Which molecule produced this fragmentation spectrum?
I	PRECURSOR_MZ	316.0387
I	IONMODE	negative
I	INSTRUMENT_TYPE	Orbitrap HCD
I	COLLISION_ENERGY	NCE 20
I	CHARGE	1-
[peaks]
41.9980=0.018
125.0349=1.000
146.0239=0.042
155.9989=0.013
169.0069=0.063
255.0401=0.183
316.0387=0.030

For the [M-H]- case the neutral comes to 316.0387 + 1.0073 = 317.0460 Da.
33 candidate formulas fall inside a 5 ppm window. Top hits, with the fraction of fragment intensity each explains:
C9H12ClN7O2S -0.6 ppm, 100%
C14H11N3O4S -3.3 ppm, 100%
C12H10F3N3O2S +4.4 ppm, 100%
Equal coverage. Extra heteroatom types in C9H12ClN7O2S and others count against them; C14H11N3O4S stands (-3.3 ppm, RDBE 11).
Key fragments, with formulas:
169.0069 C6H5N2O2S-, loss of C8H5NO2
125.0349 C5H5N2O2-, loss of C9H5NO2S
Assign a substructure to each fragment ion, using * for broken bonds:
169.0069 *CSCc1cc(=O)[nH]c(=O)[nH]1
125.0349 *Cc1cc(=O)[nH]c(=O)[nH]1
It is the C14H11N3O4S compound drawn as O=C1c2ccccc2C(=O)N1CSCc1cc(=O)[nH]c(=O)[nH]1.
